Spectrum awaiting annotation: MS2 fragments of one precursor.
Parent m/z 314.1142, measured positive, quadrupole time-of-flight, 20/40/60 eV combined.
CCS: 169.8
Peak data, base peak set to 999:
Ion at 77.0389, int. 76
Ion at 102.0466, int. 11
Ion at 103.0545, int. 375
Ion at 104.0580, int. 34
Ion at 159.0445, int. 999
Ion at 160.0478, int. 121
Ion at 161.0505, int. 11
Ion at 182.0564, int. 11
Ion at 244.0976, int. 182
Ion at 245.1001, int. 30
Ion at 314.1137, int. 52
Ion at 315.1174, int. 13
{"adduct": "[M+H]+", "neutral_mass": "313.1063", "diagnostic_ions": "77.0389 = phenyl", "formula": "C16H15N3O4", "groups": "amide, benzene ring, morpholine, furan", "smiles": "Cc1cccc2cc(C(=O)N3CCOCC3c3ncon3)oc12"}
